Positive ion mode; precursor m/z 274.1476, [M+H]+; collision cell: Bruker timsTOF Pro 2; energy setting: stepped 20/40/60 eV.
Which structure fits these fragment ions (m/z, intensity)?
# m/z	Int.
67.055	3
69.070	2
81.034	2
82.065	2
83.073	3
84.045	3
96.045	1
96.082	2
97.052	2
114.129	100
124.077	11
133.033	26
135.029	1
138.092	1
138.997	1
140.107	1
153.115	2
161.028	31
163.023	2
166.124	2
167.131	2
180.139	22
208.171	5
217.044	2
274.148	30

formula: C13H23NO3S
rdbe: 3
smiles: CC(C)CN(C(=O)CC1CCS(=O)(=O)C1)C1CC1
